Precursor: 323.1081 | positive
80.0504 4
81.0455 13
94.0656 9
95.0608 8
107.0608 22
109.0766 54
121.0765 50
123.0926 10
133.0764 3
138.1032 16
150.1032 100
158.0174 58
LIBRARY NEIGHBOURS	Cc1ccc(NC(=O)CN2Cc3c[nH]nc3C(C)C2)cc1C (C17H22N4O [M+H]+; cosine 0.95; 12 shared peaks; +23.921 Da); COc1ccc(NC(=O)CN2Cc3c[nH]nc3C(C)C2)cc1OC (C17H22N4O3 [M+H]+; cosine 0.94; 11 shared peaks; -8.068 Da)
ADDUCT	[M+H]+
CANDIDATE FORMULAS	C11H17F2N4O3P (+0.6 ppm), C18H17F3S (+1.6 ppm), C15H19ClN4S (-3.3 ppm), C15H16ClFN4O (+3.6 ppm), C7H20ClFN6O3S (+5.6 ppm); 70 CHNOPSFCl formulas within 10 ppm
FORMULA	C15H16ClFN4O
FRAGMENTS	158.0174 C7H6ClFN+, 121.0765 C7H9N2+, 109.0766 C6H9N2+, 107.0608 C6H7N2+, 95.0608 C5H7N2+, 94.0656 C6H8N+
SMILES	CC1CN(CC(=O)Nc2ccc(Cl)c(F)c2)Cc2c[nH]nc21
INSTRUMENT	Bruker timsTOF Pro 2
COLLISION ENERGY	40 eV
